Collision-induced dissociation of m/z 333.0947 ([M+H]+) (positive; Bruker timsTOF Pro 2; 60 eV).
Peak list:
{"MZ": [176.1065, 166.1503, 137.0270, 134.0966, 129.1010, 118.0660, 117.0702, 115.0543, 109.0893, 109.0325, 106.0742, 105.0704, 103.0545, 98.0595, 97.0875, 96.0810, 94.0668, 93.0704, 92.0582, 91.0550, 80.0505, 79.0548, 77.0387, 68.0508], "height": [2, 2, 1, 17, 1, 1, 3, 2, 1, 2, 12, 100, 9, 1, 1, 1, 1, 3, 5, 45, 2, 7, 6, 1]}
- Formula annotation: C13H20N2O4S2
- SMILES: CS(=O)(=O)N1CCC(NS(=O)(=O)Cc2ccccc2)CC1
